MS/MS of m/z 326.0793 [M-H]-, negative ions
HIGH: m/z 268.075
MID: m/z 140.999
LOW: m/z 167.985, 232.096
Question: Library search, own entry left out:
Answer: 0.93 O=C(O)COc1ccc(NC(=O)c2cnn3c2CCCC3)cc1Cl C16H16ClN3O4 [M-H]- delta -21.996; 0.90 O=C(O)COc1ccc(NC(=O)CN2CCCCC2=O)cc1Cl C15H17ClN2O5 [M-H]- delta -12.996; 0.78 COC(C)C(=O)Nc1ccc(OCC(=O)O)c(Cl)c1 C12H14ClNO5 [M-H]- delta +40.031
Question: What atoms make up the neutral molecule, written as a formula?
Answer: C15H18ClNO5
Question: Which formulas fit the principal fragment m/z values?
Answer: 268.075 C13H15ClNO3-, 167.985 C7H3ClNO2-
Question: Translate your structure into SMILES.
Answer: CC1CC(C(=O)Nc2ccc(OCC(=O)O)c(Cl)c2)CCO1
Question: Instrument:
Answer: Bruker timsTOF Pro 2
Question: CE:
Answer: 40 eV
Question: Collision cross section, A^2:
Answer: 181.8
